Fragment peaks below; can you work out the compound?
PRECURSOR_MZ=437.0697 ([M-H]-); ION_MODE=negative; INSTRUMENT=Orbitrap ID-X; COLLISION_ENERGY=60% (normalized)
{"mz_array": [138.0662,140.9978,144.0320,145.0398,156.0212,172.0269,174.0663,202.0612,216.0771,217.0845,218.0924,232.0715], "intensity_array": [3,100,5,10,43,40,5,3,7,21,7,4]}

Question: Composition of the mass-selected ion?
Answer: C18H18ClN4O5S-
Question: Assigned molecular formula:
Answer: C18H19ClN4O5S
Question: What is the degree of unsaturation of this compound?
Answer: 11
Question: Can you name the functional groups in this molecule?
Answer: amide, methoxy, aniline nitrogen, sulfonamide, benzene ring, furan, pyrazole
Question: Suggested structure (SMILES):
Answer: COc1ccc(Cl)cc1NS(=O)(=O)c1cc(-c2[nH]ncc2C(=O)N(C)C)oc1C
Question: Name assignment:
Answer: 5-{4-[(5-CHLORO-2-METHOXYPHENYL)SULFAMOYL]-5-METHYLFURAN-2-YL}-N,N-DIMETHYL-1H-PYRAZOLE-4-CARBOXAMIDE
